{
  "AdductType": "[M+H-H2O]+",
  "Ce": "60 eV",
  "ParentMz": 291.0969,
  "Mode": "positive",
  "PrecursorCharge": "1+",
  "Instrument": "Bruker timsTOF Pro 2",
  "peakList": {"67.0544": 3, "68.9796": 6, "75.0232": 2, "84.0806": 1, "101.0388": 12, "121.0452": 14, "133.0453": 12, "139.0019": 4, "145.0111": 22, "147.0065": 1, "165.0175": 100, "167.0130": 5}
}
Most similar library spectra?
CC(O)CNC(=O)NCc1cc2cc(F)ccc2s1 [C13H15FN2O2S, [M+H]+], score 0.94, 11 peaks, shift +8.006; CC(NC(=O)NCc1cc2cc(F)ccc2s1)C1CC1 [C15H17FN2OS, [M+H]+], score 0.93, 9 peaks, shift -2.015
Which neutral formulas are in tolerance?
C17H21ClOS (+0.1 ppm), C8H17FN8S2 (+0.1 ppm), C23H13F (+0.2 ppm), C15H17FN2O2S (+2.3 ppm), C10H17F5N2OS (+6.5 ppm); 51 CHNOPSFCl formulas within 10 ppm
Anyone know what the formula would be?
C15H17FN2O2S
Which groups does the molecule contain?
alcohol; urea; benzene ring; thiophene; aryl fluoride
Identity:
1-[(5-fluoro-1-benzothiophen-2-yl)methyl]-3-{[1-(hydroxymethyl)cyclopropyl]methyl}urea
Write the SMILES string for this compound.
O=C(NCc1cc2cc(F)ccc2s1)NCC1(CO)CC1
